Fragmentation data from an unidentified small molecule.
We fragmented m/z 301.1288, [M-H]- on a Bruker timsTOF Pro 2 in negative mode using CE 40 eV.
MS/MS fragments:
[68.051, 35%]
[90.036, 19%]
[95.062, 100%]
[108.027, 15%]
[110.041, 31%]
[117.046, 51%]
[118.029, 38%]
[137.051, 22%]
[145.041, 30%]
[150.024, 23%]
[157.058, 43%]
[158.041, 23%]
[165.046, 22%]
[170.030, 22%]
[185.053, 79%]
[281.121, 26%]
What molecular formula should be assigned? C13H17F3N4O
In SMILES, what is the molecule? Cc1cnn(C)c1C(=O)NCC12CNCC1(C(F)(F)F)C2
